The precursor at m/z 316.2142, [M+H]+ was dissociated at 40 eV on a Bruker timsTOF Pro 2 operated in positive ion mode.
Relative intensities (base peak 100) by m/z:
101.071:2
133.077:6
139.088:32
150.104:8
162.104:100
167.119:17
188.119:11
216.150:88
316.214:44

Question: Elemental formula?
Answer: C17H25N5O
Question: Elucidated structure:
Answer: Cc1cc(N2CCC(N3CCCNC3=O)CC2)nc(C2CC2)n1
